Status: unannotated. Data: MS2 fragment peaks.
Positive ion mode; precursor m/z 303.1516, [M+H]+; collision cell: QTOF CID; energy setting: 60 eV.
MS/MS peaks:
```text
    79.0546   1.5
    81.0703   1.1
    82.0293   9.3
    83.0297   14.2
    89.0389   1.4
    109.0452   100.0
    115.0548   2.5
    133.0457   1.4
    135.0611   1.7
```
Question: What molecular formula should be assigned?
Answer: C17H19FN2O2
Question: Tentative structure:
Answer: Cc1cc(C(=O)NCC2(c3ccc(F)cc3)CCCC2)on1
